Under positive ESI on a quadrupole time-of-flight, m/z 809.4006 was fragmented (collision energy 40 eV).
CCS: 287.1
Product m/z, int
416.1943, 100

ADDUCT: [2M+Na]+
FORMULA: C23H27N3O3
PRECURSOR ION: C46H54N6NaO6+
